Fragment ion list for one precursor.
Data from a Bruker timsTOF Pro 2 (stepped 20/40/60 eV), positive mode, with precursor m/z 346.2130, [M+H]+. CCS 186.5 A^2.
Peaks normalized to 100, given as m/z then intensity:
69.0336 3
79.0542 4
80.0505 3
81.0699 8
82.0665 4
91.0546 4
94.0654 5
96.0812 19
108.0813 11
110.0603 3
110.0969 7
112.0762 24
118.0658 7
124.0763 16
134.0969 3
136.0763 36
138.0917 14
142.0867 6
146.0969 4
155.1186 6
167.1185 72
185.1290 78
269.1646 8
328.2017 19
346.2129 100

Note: [M+H]+ assumed; M = 346.2130 - 1.0073 = 345.2057 Da.
Searched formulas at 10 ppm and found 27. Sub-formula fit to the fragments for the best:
C19H27N3O3 +1.4 ppm, 98%
C13H28N7O2P +4.4 ppm, 99%
C12H24FN9O2 +5.9 ppm, 99%
Coverage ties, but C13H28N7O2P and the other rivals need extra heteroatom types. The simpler C19H27N3O3 is right (+1.4 ppm; RDBE 8).
Subformula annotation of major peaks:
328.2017 C19H26N3O2+, loss of water (H2O)
185.1290 C9H17N2O2+, loss of C10H11NO
167.1185 C9H15N2O+, loss of C10H13NO2
138.0917 C8H12NO+, loss of C11H16N2O2
136.0763 C8H10NO+, loss of C11H18N2O2
124.0763 C7H10NO+, loss of C12H18N2O2
112.0762 C6H10NO+, loss of C13H18N2O2
108.0813 C7H10N+, loss of C12H18N2O3
96.0812 C6H10N+, loss of C13H18N2O3
Fragments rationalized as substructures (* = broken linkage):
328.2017 *C1(CC(=O)NC)CCCN(CC(=O)N2CCCc3ccccc32)C1
185.1290 *CN1CCCC(O)(CC(=O)NC)C1
167.1185 *CN1CCCC(*)(CC(=O)NC)C1
124.0763 *CN1CCCC(O)(C*)C1
Annotated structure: 2-{3-hydroxy-1-[2-oxo-2-(1,2,3,4-tetrahydroquinolin-1-yl)ethyl]piperidin-3-yl}-N-methylacetamide (C19H27N3O3), C(=O)(CN1CCCC(O)(CC(=O)NC)C1)N1CCCc2ccccc21
